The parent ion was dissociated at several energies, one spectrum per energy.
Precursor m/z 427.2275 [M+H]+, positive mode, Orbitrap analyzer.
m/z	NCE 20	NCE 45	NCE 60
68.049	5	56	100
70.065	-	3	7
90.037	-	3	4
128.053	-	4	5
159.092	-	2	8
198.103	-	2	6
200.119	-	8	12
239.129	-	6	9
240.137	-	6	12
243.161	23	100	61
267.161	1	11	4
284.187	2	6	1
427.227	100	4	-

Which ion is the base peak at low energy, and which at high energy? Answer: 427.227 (C22H31N6OS+) and 68.049 (C4H6N+), respectively.
{"fragments": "267.161 C16H19N4+; 243.161 C14H19N4+; 200.119 C12H14N3+; 68.049 C4H6N+", "formula": "C22H30N6OS", "class": "Carboxylic acids and derivatives / Amino acids, peptides, and analogues", "smiles": "n1c(C)cc(N2CCN(C3CNC(C(=O)N4CCSC4)C3)CC2)n1-c1ccccc1", "name": "Teneligliptin"}
